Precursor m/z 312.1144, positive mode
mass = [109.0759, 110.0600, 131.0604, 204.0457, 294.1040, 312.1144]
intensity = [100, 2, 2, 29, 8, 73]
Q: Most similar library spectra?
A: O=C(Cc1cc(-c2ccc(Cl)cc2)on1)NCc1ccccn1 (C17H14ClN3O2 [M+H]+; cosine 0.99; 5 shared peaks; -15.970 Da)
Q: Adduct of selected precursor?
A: [M+H]+
Q: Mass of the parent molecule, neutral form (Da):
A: 311.1070
Q: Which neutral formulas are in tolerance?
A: C17H14FN3O2 (+0.4 ppm), C14H15F2N3O3 (-3.3 ppm), C12H14F5N3O (+4.6 ppm); 22 CHNOPSFCl formulas within 5 ppm
Q: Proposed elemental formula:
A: C17H14FN3O2
Q: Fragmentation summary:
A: 294.1040 C17H13FN3O+; 204.0457 C11H7FNO2+; 109.0759 C6H9N2+
Q: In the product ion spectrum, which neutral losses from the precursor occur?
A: H2O (water) to 294.1040
Q: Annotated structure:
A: n1oc(-c2ccccc2F)cc1CC(=O)NCc1ccccn1
Q: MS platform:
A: Orbitrap ID-X
Q: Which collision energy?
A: NCE 20
